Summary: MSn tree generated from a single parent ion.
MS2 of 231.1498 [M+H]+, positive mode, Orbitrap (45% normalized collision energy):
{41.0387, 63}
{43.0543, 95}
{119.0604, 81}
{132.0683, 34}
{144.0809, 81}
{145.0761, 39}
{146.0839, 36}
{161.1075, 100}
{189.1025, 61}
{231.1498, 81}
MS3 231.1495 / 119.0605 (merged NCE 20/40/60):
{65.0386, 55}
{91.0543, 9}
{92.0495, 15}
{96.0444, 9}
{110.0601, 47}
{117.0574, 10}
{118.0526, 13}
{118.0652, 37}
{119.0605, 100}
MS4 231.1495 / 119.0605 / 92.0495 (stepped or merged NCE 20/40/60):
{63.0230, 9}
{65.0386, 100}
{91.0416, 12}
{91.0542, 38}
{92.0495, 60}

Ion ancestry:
C14H19N2O+, minus C7H12O gives C7H7N2+, minus CHN gives C6H6N+
Q: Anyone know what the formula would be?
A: C14H18N2O
Q: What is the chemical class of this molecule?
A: Pyrazolopyridines
Q: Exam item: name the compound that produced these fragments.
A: ibudilast
Q: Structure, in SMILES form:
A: CC(C)c1nn2ccccc2c1C(=O)C(C)C
